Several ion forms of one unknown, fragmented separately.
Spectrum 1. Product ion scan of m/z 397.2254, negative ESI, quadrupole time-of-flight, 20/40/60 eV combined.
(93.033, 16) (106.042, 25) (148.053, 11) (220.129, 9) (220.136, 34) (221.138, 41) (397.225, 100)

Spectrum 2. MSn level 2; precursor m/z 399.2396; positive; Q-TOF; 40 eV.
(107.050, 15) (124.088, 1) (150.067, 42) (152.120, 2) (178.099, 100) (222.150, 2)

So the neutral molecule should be 398.2327 from 397.2254 as [M-H]-; 398.2323 from 399.2396 as [M+H]+.
formula	C22H30N4O3
fragments	from the [M-H]- precursor, 220.136 C13H18NO2-; 148.053 C7H6N3O-; 106.042 C5H4N3-; 93.033 C6H5O-
smiles	Cn1nc(C2CCC2)cc1NC(=O)N(Cc1cccc(O)c1)C1CCC(O)CC1
